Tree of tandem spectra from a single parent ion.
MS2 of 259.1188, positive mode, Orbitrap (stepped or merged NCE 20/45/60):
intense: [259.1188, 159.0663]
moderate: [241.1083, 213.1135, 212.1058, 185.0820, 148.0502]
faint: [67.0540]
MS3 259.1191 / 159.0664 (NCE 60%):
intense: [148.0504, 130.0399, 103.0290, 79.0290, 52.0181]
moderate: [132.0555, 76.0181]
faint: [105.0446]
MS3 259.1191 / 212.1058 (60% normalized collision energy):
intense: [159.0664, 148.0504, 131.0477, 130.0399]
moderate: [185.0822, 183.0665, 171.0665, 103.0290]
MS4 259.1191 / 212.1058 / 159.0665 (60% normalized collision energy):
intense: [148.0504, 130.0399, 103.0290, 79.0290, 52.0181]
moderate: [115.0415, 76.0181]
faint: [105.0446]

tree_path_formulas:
C13H15N4O2+, minus C5H8O2 gives C8H7N4+
C13H15N4O2+, minus CH3O2 gives C12H12N4+, minus C4H5 gives C8H7N4+
Adduct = [M+H]+
Formula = C13H14N4O2
Smiles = O=C(O)C1CCN(c2ccc3nccnc3n2)CC1
